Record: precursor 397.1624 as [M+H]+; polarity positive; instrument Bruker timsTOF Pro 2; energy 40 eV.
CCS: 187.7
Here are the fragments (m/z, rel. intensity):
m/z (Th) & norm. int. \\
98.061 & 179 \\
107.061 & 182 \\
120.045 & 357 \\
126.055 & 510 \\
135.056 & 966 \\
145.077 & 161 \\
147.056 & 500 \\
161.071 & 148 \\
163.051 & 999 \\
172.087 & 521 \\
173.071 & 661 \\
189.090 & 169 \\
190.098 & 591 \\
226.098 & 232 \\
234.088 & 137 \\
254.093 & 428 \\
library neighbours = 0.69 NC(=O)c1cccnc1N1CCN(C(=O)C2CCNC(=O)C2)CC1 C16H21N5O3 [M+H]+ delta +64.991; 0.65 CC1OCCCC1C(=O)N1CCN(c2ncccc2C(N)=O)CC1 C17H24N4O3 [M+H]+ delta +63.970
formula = C19H20N6O4
fragments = 190.098 C10H12N3O+, 173.071 C10H9N2O+, 172.087 C10H10N3+, 163.051 C8H7N2O2+, 135.056 C7H7N2O+
smiles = NC(=O)c1cccnc1N1CCN(C(=O)CCc2nc(-c3ccoc3)no2)CC1
